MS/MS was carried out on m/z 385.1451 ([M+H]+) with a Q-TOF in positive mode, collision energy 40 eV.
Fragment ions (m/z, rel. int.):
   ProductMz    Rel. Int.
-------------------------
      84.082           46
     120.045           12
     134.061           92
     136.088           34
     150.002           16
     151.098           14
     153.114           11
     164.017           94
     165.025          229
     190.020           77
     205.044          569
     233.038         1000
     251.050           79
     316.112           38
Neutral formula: C18H20N6O2S
Structure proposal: O=C(c1csc(Nc2ccc(OC)cc2)n1)N1CCCCC1c1nc[nH]n1
